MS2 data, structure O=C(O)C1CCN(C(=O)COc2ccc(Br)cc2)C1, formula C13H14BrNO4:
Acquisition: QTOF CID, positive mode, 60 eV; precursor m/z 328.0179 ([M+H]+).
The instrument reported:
70.0656:0.12 C4H8N+
78.0465:0.13 C6H6+
87.0318:0.11 C3H5NO2+
112.0762:1.00 C6H10NO+
114.0555:0.16 C5H8NO2+
128.0714:0.16 C6H10NO2+
154.9496:0.99 C6H4Br+
184.9601:0.08 C7H6BrO+
